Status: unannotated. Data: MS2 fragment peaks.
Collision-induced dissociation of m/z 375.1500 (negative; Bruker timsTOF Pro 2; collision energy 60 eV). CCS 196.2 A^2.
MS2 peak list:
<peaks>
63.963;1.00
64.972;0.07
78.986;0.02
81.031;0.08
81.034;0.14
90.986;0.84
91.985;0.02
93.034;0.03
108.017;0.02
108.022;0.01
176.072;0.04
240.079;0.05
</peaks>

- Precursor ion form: [M-H]-
- Determine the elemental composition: C18H24N4O3S
- Structure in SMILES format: n1cc(NC(=O)N2CCC(C)(C)S(=O)(=O)CC2)cn1Cc1ccccc1
